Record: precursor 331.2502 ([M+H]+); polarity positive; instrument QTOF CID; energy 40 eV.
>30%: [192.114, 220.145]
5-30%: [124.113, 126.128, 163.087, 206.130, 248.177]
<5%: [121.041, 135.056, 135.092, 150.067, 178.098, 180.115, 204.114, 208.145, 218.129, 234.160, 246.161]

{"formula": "C19H30N4O", "smiles": "CCCNC(=O)c1ccc(N2CCCN(C3CCCC3)CC2)nc1"}
